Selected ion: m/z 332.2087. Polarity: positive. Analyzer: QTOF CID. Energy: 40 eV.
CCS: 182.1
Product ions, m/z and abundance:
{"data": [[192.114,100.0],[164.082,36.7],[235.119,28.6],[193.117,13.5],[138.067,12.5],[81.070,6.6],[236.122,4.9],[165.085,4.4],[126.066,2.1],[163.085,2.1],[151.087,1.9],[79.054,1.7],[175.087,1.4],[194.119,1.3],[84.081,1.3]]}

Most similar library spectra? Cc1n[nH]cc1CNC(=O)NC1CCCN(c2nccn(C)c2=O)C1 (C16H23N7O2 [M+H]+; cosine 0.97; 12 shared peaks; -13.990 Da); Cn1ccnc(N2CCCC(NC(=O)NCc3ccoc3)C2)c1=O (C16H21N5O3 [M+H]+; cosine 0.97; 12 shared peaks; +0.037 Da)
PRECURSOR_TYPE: [M+H]+
Monoisotopic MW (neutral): 331.2008
Formulas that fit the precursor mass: C14H26FN5O3 (-1.6 ppm), C17H25N5O2 (+1.8 ppm), C14H29ClF3N3 (+3.7 ppm), C12H26ClN9 (+4.4 ppm); 17 CHNOPSFCl formulas within 10 ppm
Which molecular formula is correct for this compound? C17H25N5O2
Exercise: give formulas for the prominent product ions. 235.119 C11H15N4O2+; 192.114 C10H14N3O+; 164.082 C8H10N3O+
Molecule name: 1-(cyclohex-2-en-1-yl)-3-[1-(4-methyl-3-oxo-3,4-dihydropyrazin-2-yl)piperidin-3-yl]urea
Identify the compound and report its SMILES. Cn1ccnc(N2CCCC(NC(=O)NC3C=CCCC3)C2)c1=O
